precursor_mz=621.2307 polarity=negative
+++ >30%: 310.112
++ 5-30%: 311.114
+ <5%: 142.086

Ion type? [2M-H]-
MolecularFormula: C15H21NO4S
Structure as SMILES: Cc1cccc(CS(=O)(=O)NC2CCC(C(=O)O)CC2)c1
Instrument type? Bruker timsTOF Pro 2
Which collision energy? 20 eV
CCS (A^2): 239.3
